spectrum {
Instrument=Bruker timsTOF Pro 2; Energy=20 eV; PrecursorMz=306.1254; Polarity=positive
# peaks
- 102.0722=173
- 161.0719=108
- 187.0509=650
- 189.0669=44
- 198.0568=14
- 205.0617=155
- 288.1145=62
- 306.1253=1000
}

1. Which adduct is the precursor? [M+H]+
2. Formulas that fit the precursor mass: C8H16FN9OS (-0.4 ppm), C15H16FN3O3 (+1.8 ppm), C10H17ClFN7O (+4.6 ppm), C9H21ClFN3O5 (+9.0 ppm), C12H20FN3O3S (-9.2 ppm); 41 CHNOPSFCl formulas within 10 ppm
3. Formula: C15H16FN3O3
4. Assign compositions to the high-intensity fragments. 288.1145 C15H15FN3O2+; 102.0722 C5H9FN+
5. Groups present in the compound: amide, alcohol, pyridine, pyrrolidine, pyrimidine
6. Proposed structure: Cc1ccn2c(=O)c(C(=O)N3CC(F)CC3CO)cnc2c1
